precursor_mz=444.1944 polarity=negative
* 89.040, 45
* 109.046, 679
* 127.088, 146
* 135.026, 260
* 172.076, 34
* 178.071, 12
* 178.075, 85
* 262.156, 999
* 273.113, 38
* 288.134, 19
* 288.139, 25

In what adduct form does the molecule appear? [M+HCOO]-. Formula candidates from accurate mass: C22H26FN3O3 (+0.9 ppm), C14H27F6N3O3 (+1.3 ppm), C12H27ClF5N7 (+6.3 ppm), C11H30N9O3PS (+8.0 ppm), C18H30FN5S2 (+8.8 ppm); 80 CHNOPSFCl formulas within 10 ppm. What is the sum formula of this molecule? C22H26FN3O3. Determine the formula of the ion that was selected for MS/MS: C23H27FN3O5-. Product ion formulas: 262.156 C14H20N3O2-; 135.026 C8H4FO-; 109.046 C7H6F-. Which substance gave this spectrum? 2-(3-fluorophenyl)-N-({[1-(2-methoxyphenyl)piperidin-4-yl]carbamoyl}methyl)acetamide. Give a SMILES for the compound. COc1ccccc1N1CCC(NC(=O)CNC(=O)Cc2cccc(F)c2)CC1. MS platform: Bruker timsTOF Pro 2. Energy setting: 60 eV. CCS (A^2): 207.4.
